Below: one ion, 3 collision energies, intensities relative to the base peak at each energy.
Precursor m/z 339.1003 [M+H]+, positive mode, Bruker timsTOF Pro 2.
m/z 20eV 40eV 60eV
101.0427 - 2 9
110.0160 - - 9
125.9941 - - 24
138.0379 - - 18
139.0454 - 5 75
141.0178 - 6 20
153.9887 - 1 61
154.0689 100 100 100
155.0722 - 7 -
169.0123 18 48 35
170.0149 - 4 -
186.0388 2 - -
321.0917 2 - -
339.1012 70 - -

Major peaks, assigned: 169.0123 C8H6FOS+; 154.0689 C8H12NS+; 153.9887 C7H3FOS+; 141.0178 C7H6FS+; 139.0454 C7H9NS+; 125.9941 C6H3FS+
What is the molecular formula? C16H19FN2OS2
Structure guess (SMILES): CCc1nc(CCNC(=O)c2c(F)cccc2SC)sc1C
